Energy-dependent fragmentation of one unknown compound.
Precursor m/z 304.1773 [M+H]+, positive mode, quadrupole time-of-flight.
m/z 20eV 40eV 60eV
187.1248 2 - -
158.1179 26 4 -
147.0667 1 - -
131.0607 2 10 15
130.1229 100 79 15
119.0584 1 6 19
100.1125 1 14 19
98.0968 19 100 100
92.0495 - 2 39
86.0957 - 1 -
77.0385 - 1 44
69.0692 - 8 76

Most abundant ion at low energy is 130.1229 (C7H16NO+); at high energy it is 98.0968 (C6H12N+).
1. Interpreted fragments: 158.1179 C8H16NO2+, 130.1229 C7H16NO+, 100.1125 C6H14N+, 98.0968 C6H12N+, 92.0495 C6H6N+, 77.0385 C6H5+, 69.0692 C5H9+
2. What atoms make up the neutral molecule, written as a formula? C15H21N5O2
3. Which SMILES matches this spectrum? C(C)(C)(C)C(NCc1nnnn1-c1ccccc1)C(=O)OC
4. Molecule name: methyl 3,3-dimethyl-2-{[(1-phenyl-1H-1,2,3,4-tetrazol-5-yl)methyl]amino}butanoate
